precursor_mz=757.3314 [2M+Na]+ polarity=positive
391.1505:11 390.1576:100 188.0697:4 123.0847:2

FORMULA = C21H22FN3O2
SMILES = O=C(c1ccc(N2CCCC2=O)cc1)N1CCN(c2ccccc2F)CC1
INSTRUMENT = Bruker timsTOF Pro 2
COLLISION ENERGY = 60 eV
CCS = 286.9
